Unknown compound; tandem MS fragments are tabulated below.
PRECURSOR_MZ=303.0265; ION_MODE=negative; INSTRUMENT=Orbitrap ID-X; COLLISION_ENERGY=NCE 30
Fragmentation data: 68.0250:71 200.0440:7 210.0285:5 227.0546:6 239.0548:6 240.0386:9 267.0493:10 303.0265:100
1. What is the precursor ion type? [M-H]-
2. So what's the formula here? C11H8ClF3N4O
3. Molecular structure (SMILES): O=C(CCl)Nc1cc(C(F)(F)F)ccc1-n1cncn1
4. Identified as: 2-chloro-N-[2-(1H-1,2,4-triazol-1-yl)-5-(trifluoromethyl)phenyl]acetamide
